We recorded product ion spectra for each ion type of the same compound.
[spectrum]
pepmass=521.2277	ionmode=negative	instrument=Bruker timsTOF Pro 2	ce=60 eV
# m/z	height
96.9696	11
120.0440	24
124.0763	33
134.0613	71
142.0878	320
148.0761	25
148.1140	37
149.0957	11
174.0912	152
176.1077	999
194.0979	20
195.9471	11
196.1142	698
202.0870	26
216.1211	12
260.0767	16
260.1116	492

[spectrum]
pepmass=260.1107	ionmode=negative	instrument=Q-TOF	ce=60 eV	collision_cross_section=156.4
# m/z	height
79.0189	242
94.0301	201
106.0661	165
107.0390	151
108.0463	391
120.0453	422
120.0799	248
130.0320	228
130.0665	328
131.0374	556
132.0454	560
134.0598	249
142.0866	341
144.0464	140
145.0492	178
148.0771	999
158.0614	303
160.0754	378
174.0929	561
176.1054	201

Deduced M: 261.1175 from 521.2277 as [2M-H]-; 261.1180 from 260.1107 as [M-H]-.
Q: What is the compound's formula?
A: C12H17F2NO3
Q: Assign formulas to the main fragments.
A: from the [2M-H]- precursor, 196.1142 C11H15FNO-; 176.1077 C11H14NO-; 142.0878 C7H12NO2-; 134.0613 C8H8NO-; 124.0763 C7H10NO-
Q: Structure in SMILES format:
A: C(=O)(O)C1C(C)CCCN1C(=O)C1CC(F)(F)C1
